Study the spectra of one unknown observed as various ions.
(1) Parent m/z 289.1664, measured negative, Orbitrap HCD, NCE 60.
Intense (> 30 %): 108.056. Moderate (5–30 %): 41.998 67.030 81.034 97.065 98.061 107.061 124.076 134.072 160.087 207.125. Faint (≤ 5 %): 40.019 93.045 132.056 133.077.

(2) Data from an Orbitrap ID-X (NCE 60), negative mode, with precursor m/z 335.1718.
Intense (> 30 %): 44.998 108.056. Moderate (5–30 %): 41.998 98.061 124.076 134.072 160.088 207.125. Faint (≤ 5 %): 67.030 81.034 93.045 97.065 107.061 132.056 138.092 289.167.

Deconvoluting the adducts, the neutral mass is 290.1737 from 289.1664 as [M-H]-; 290.1736 from 335.1718 as [M+HCOO]-.
- Candidate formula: C15H22N4O2
- Determine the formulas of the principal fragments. from the [M-H]- precursor, 134.072 C7H8N3-; 124.076 C7H10NO-; 108.056 C5H6N3-; 98.061 C5H8NO-; 41.998 CNO-
- Structure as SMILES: Cc1nccc(NC2COCCC2NC(=O)C2CC2C)n1
